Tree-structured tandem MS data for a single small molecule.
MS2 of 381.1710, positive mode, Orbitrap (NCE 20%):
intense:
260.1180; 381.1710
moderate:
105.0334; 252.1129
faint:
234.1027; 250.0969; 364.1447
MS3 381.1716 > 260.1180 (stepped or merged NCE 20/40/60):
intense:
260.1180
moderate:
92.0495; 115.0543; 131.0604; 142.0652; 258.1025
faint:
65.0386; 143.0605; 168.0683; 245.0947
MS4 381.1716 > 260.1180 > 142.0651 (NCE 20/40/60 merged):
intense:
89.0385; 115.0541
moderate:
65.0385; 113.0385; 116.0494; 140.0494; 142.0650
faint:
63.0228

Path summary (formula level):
C24H21N4O+ -(C7H7NO)-> C17H14N3+ -(C7H6N2)-> C10H8N+
ADDUCT	[M+H]+
FORMULA	C24H20N4O
SMILES	O=C(NC(Cc1c[nH]c2ccccc12)c1nc2ccccc2[nH]1)c1ccccc1
